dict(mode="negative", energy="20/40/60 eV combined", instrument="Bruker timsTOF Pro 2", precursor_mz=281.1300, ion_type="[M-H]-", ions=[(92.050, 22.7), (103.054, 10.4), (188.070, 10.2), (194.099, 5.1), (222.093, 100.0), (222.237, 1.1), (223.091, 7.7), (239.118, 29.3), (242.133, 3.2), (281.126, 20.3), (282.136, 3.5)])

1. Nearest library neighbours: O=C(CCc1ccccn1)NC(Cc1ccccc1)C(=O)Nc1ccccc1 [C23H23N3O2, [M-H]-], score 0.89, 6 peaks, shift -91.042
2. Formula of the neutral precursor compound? C17H18N2O2
3. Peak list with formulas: 239.118 C15H15N2O-, 222.093 C15H12NO-, 188.070 C11H10NO2-, 103.054 C8H7-, 92.050 C6H6N-
4. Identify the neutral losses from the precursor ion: C2H2O (ketene) to 239.118
5. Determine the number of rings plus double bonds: 10
6. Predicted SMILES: CC(=O)NC(Cc1ccccc1)C(=O)Nc1ccccc1
